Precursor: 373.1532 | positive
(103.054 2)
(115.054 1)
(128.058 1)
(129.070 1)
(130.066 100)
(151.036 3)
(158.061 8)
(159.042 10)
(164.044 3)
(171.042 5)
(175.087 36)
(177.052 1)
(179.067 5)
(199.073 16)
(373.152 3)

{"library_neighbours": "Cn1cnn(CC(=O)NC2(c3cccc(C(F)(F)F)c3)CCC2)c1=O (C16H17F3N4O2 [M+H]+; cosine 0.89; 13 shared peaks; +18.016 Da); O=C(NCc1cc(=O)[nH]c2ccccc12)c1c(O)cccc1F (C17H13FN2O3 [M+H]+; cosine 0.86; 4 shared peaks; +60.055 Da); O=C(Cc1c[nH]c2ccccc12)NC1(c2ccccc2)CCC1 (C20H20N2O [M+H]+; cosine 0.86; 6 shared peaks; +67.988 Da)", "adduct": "[M+H]+", "formula": "C21H19F3N2O", "fragments": "199.073 C11H10F3+; 175.087 C10H11N2O+; 171.042 C9H6F3+; 164.044 C10H6F2+; 159.042 C8H6F3+; 158.061 C10H8NO+", "groups": "amide, benzene ring, indole, trifluoromethyl", "smiles": "O=C(Cc1c[nH]c2ccccc12)NC1(c2cccc(C(F)(F)F)c2)CCC1", "instrument": "Bruker timsTOF Pro 2", "collision_energy": "20/40/60 eV combined", "ccs": "184.1"}
